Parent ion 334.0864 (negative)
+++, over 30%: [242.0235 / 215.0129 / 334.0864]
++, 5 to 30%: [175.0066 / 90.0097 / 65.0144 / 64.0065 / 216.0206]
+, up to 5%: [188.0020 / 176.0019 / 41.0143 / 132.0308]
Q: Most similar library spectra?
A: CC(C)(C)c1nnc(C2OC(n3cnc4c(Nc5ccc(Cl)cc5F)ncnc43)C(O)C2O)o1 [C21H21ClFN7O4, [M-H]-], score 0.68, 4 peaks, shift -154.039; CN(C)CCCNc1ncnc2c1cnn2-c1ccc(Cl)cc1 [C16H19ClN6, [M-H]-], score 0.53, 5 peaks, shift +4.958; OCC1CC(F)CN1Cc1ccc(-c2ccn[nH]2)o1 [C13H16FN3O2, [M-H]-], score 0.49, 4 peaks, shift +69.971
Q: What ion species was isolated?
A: [M-H]-
Q: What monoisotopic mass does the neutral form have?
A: 335.0938
Q: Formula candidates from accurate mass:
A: C18H14ClN5 (-0.3 ppm), C13H11F2N7O2 (-1.6 ppm), C15H23ClFNS2 (-2.3 ppm), C17H18ClNO4 (+3.7 ppm), C8H14F5N7S (-4.4 ppm); 39 CHNOPSFCl formulas within 5 ppm
Q: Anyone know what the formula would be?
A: C18H14ClN5
Q: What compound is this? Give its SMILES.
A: Clc1ccc(-n2ncc3c(NCc4ccccc4)ncnc32)cc1
Q: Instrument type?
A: Orbitrap ID-X, MSn scans merged into one pseudo-MS2
Q: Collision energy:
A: stepped or merged NCE 20/40/60
